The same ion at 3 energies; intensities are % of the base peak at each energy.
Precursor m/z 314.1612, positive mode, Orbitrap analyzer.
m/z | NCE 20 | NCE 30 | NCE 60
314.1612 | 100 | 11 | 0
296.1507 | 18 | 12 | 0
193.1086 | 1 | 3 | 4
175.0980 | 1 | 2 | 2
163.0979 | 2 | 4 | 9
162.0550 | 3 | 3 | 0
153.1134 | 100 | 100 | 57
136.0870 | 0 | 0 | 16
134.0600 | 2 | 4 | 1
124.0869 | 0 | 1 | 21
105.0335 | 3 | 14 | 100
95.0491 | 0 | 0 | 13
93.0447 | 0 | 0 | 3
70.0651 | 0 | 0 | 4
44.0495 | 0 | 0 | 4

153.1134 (C7H13N4+) dominates at low energy and 105.0335 (C7H5O+) at high energy.
{"adduct": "[M+H]+", "fragments": "296.1507 C16H18N5O+; 153.1134 C7H13N4+; 136.0870 C7H10N3+; 124.0869 C6H10N3+; 105.0335 C7H5O+", "formula": "C16H19N5O2", "smiles": "CN(C)c1ccnc(CNC(=O)CNC(=O)c2ccccc2)n1"}
